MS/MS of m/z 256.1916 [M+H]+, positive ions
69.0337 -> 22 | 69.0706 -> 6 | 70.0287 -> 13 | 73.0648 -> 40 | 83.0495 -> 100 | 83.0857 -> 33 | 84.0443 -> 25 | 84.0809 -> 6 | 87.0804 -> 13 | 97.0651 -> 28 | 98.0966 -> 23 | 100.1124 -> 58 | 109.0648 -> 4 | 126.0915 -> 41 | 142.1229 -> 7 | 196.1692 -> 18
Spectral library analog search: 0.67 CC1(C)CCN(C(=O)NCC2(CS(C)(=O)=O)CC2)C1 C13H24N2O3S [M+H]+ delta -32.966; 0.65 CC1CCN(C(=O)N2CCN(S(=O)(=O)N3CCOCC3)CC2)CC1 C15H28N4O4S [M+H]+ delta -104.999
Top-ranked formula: C14H25NO3
Which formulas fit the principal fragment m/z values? 126.0915 C7H12NO+; 100.1124 C6H14N+; 83.0857 C6H11+; 83.0495 C5H7O+; 73.0648 C4H9O+
2D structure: COC(=O)CC(C)(C)CC(=O)N1CC(C)C(C)C1
Title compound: methyl 5-(3,4-dimethylpyrrolidin-1-yl)-3,3-dimethyl-5-oxopentanoate
Instrument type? Bruker timsTOF Pro 2
Which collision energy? 60 eV
CCS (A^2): 157.6
